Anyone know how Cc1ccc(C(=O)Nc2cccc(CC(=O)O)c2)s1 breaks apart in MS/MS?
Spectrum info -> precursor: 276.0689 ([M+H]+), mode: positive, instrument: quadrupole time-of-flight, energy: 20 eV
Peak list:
TALL:
230.064 [C13H12NOS+] 132.045 [C8H6NO+]
MEDIUM:
276.069 [C14H14NO3S+] 196.076 125.006 [C6H5OS+]
SHORT:
170.060
